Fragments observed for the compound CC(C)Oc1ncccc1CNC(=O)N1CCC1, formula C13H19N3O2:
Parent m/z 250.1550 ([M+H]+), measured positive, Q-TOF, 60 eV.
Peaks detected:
[80.050,1000] [C5H6N+]
[108.045,649] [C6H6NO+]
[78.035,167] [C5H4N+]
